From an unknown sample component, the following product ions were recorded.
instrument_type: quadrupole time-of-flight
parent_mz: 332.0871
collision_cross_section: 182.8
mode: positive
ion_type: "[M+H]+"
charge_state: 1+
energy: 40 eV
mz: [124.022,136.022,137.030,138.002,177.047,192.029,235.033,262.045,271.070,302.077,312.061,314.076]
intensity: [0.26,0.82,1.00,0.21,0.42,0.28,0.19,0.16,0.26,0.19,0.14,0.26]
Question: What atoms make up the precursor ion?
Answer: C16H15FN3O2S+
Question: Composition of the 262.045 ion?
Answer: C12H9FN3OS+
Question: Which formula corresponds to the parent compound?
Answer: C16H14FN3O2S
Question: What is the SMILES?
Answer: Cc1cc(-c2noc(-c3cnc(C4CCCO4)s3)n2)ccc1F
